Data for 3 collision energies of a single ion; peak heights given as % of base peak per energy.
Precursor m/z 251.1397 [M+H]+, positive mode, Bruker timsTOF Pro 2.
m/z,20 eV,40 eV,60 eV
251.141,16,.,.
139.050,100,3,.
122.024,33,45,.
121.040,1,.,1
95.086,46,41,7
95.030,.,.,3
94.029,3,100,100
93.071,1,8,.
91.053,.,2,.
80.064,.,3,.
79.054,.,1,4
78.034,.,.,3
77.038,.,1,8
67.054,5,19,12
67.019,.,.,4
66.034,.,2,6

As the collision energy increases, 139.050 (C6H7N2O2+) gives way to 94.029 (C5H4NO+) as the dominant ion.
fragments	139.050 C6H7N2O2+; 122.024 C6H4NO2+; 95.086 C7H11+; 94.029 C5H4NO+; 67.054 C5H7+
formula	C13H18N2O3
smiles	O=C(NC1CCC(CO)CC1)c1ncccc1O
